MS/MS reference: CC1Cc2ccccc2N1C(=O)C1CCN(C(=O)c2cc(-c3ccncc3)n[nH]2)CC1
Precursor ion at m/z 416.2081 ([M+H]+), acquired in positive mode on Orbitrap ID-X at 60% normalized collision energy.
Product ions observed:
above 30% of base peak: 112.0755 [C6H10NO+] / 116.0493 [C8H6N+] / 144.0443 [C9H6NO+] / 172.0506 [C9H6N3O+] / 190.0611
5-30%: 84.0806 [C5H10N+] / 89.0384 [C7H5+] / 134.0963 [C9H12N+]
